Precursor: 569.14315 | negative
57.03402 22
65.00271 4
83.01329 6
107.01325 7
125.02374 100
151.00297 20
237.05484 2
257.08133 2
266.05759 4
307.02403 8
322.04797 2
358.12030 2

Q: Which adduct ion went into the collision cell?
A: [M-H]-
Q: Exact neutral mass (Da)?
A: 570.1526
Q: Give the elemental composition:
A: C32H26O10
Q: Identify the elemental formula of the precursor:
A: C32H25O10-
Q: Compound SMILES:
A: COc1ccc(C2Oc3cc(O)cc(O)c3C(=O)C2C2C(=O)c3c(O)cc(O)cc3OC2c2ccc(OC)cc2)cc1
Q: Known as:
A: (-)-CHAMAEJASMENIN B
Q: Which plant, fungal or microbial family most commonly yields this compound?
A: Thymelaeaceae
Q: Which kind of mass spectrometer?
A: Orbitrap ID-X
Q: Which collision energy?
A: 60% (normalized)
